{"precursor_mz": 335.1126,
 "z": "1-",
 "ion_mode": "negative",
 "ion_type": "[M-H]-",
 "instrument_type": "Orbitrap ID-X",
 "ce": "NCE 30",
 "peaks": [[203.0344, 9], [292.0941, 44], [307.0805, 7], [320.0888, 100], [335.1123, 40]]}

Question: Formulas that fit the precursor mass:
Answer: C11H21FN6OS2 (-1.1 ppm), C17H20O7 (-3.1 ppm), C13H16F4N4O2 (-3.2 ppm), C12H24Cl2F2N2O2 (+4.7 ppm); 36 CHNOPSFCl formulas within 5 ppm
Question: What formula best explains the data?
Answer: C17H20O7
Question: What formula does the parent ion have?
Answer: C17H19O7-
Question: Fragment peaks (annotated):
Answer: 320.0888 C16H16O7-; 292.0941 C15H16O6-; 203.0344 C11H7O4-
Question: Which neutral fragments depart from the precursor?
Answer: CH3 (a methyl radical) to 320.0888
Question: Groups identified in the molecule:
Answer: aldehyde, phenol, methoxy, benzene ring
Question: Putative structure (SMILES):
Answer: COCCOCCc1c(C)c2cc(OC)c(O)c(C=O)c2oc1=O
